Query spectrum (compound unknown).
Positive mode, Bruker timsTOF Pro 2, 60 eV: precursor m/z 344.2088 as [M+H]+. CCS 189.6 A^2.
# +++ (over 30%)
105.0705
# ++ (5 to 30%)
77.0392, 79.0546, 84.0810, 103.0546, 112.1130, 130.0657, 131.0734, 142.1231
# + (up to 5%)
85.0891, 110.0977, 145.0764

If [M+H]+ is correct, the neutral compound is 344.2088 - 1.0073 = 343.2015 Da.
Filtering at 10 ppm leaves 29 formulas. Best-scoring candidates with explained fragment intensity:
C15H26FN5O3 -1.3 ppm, 95%
C18H25N5O2 +2.0 ppm, 100%
C16H30N3O3P -2.8 ppm, 95%
C15H29N5O2S -7.8 ppm, 95%
C18H30FNO2S +9.9 ppm, 95%
C18H25N5O2 accounts for the largest share of fragment intensity and is selected (+2.0 ppm, RDBE 9).
Explaining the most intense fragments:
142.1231 C8H16NO+, loss of C10H10N4O
112.1130 C7H14N+, loss of C11H12N4O2
105.0705 C8H9+, loss of C10H17N5O2
84.0810 C5H10N+, loss of C13H16N4O2
77.0392 C6H5+, loss of C12H21N5O2; phenyl
Each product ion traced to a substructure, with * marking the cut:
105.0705 *Cc1ccc(C)cc1
77.0392 *c1ccc(*)cc1
This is 2-{5-[(4-methylphenyl)methyl]-2H-1,2,3,4-tetrazol-2-yl}-1-(2,2,6-trimethylmorpholin-4-yl)ethan-1-one (C18H25N5O2): n1c(Cc2ccc(C)cc2)nnn1CC(=O)N1CC(C)OC(C)(C)C1
